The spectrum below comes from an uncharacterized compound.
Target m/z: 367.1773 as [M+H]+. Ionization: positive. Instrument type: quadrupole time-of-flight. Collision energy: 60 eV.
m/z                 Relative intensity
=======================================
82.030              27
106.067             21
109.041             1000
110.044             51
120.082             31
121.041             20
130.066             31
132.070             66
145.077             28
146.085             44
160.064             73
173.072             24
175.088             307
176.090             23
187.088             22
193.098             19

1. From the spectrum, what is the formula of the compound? C20H22N4O3
2. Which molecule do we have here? 5-methyl-N-[4-methyl-3-(1,3-oxazol-2-yl)phenyl]-1-(oxan-4-yl)-1H-pyrazole-4-carboxamide
3. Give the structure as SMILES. c1nn(C2CCOCC2)c(C)c1C(=O)Nc1ccc(C)c(-c2ncco2)c1
